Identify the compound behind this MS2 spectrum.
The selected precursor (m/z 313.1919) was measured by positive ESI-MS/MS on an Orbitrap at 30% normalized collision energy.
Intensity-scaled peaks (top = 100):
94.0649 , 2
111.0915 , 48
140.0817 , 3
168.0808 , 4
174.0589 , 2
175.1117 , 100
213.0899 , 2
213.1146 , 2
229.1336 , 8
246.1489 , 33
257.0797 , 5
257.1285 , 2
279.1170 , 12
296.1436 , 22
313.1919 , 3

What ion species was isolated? [M+H]+. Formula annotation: C19H24N2O2. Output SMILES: CC1(C)CCc2cc(CC(=O)NCCn3cccc3)ccc2O1.
